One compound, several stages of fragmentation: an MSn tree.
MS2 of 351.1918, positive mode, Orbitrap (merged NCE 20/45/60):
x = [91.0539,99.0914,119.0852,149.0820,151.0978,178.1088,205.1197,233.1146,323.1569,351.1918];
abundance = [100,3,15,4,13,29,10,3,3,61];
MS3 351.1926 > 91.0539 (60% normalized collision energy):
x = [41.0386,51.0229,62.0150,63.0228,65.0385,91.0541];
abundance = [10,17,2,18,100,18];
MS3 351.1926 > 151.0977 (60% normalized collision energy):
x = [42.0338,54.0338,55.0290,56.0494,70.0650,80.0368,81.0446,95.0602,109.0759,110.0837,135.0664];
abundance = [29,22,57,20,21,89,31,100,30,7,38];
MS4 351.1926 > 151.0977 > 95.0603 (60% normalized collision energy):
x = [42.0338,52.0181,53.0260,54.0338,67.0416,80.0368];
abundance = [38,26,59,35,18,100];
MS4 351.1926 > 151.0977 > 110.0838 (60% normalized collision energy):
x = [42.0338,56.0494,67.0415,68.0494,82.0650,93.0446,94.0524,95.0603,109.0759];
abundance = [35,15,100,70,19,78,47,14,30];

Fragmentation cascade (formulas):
C19H23N6O+ -(C12H16N6O)-> C7H7+
Q: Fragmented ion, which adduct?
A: [M+H]+
Q: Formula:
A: C19H22N6O
Q: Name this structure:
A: N-{1-[5-(dimethylamino)pyrimidin-2-yl]-1H-pyrazol-4-yl}-2-phenylbutanamide
Q: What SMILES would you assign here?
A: CCC(C(=O)Nc1cnn(-c2ncc(N(C)C)cn2)c1)c1ccccc1
